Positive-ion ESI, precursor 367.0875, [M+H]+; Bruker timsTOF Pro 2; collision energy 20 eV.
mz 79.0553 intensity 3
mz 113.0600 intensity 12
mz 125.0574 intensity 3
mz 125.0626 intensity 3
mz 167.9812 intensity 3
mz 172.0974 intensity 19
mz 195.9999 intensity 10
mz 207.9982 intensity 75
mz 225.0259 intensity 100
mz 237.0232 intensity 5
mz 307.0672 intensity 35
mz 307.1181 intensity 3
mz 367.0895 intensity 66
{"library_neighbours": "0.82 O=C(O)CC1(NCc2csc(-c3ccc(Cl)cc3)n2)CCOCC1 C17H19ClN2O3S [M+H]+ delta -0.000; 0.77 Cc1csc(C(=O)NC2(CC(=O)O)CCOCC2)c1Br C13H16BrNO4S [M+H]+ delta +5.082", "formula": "C17H19ClN2O3S", "smiles": "O=C(O)CC1(NCc2nc(-c3cccc(Cl)c3)cs2)CCOCC1"}
